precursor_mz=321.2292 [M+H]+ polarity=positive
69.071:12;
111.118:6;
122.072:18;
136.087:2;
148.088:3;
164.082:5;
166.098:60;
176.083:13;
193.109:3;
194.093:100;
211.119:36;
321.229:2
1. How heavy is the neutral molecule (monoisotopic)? 320.2212
2. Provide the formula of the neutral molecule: C17H28N4O2
3. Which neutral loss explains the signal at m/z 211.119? C8H14
4. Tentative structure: CC1(C)CCCCC1NC(=O)Cc1nnc(C2CCOCC2)[nH]1
5. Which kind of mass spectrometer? Bruker timsTOF Pro 2
6. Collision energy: 40 eV
7. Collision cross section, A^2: 189.8
